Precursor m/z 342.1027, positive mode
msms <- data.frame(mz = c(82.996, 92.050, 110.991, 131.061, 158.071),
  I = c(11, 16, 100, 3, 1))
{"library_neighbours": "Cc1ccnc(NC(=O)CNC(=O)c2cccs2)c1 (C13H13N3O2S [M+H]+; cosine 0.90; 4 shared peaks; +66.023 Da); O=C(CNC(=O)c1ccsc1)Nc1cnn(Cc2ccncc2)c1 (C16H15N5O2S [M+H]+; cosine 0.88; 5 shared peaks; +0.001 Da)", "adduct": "[M+H]+", "candidate_formulas": "C16H15N5O2S (+2.3 ppm), C15H20ClN3O2S (-3.1 ppm), C10H17F2N5O4S (-4.4 ppm), C18H16ClN3O2 (+6.8 ppm), C13H21F2NO3S2 (+6.8 ppm); 81 CHNOPSFCl formulas within 10 ppm", "formula": "C16H15N5O2S", "fragments": "110.991 C5H3OS+; 92.050 C6H6N+; 82.996 C4H3S+", "rdbe": "12", "name": "N-{1-[(pyridin-2-yl)methyl]-1H-pyrazol-4-yl}-2-[(thiophen-3-yl)formamido]acetamide", "smiles": "O=C(CNC(=O)c1ccsc1)Nc1cnn(Cc2ccccn2)c1", "instrument": "Bruker timsTOF Pro 2", "collision_energy": "60 eV", "ccs": "185.6"}
